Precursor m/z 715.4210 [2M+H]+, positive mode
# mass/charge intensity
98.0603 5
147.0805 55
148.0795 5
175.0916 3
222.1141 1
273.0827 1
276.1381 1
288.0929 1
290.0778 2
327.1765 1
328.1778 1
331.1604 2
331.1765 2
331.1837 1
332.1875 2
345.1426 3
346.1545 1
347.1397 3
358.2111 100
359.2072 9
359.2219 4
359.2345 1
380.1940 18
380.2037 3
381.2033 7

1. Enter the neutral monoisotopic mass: 357.2052
2. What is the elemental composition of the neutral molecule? C20H27N3O3
3. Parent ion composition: C40H55N6O6+
4. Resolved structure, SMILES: CCCc1ccc(C(=O)N2CCC(NC(=O)C3CCCC(=O)N3)C2)cc1
5. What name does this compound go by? (2R)-6-oxo-N-[(3S)-1-(4-propylbenzoyl)pyrrolidin-3-yl]piperidine-2-carboxamide
6. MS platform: Bruker timsTOF Pro 2
7. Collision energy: stepped 20/40/60 eV
8. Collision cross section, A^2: 260.3
